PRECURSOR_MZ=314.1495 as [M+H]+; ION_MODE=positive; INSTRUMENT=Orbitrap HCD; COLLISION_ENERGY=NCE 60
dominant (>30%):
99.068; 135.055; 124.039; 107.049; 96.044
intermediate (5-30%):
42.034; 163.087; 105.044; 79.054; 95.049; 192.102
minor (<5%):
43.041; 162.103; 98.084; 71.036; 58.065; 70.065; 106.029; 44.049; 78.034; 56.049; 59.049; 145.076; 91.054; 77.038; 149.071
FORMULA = C17H19N3O3
PRECURSOR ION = C17H20N3O3+
SMILES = O=C(COc1ccccc1)NCCCNC(=O)c1ccccn1
